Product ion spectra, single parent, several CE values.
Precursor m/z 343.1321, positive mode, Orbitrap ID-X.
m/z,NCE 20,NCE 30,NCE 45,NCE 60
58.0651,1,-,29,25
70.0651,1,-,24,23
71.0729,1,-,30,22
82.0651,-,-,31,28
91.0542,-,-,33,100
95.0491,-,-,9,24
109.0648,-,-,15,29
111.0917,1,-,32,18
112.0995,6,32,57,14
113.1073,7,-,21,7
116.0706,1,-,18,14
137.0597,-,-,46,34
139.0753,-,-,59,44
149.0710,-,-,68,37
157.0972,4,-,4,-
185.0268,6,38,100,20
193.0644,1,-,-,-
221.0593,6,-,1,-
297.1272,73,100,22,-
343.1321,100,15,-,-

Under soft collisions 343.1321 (C15H23N2O5S+) leads; under hard collisions 91.0542 (C7H7+) leads.
1. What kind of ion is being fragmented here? [M+H]+
2. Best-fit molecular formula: C15H22N2O5S
3. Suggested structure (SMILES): COc1ccc(S(=O)(=O)N2CCCN(CC(=O)O)CC2)cc1C
